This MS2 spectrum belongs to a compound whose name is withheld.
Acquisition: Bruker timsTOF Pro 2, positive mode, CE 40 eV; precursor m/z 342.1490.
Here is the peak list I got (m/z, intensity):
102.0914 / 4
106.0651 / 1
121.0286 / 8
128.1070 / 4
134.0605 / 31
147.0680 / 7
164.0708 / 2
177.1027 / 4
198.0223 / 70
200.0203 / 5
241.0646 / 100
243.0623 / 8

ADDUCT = [M+H]+
FORMULA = C15H23N3O4S
SMILES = CNS(=O)(=O)c1ccc(C(=O)NCCN2CCOC(C)C2)cc1
